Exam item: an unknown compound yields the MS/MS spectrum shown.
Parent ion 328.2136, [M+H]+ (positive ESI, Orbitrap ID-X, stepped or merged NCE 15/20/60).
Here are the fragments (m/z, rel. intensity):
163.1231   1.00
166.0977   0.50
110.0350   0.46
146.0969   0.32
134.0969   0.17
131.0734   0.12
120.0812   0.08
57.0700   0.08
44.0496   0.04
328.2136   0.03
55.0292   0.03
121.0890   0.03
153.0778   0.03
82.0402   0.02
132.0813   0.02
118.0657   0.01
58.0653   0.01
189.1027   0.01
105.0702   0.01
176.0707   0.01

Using [M+H]+, the arithmetic 328.2136 - 1.0073 gives 327.2063 Da for M.
8 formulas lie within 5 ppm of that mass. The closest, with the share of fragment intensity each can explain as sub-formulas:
C18H25N5O +1.3 ppm, 100%
C15H26FN5O2 -2.2 ppm, 100%
C18H33NS2 +2.7 ppm, 14%
C16H30N3O2P -3.8 ppm, 98%
C17H30ClN3O -4.3 ppm, 82%
Candidate C18H25N5O preferred (+1.3 ppm, RDBE 9); candidates such as C15H26FN5O2 achieve the same coverage only with more heteroatom kinds.
Peak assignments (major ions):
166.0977 C8H12N3O+, loss of C10H14N2
163.1231 C10H15N2+, loss of C8H11N3O
146.0969 C10H12N+, loss of C8H14N4O
134.0969 C9H12N+, loss of C9H14N4O
110.0350 C4H4N3O+, loss of C14H22N2
Assigned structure CN1CCN(C(=O)Nc2cnn(C(C)(C)C)c2)Cc2ccccc21; molecular formula C18H25N5O.
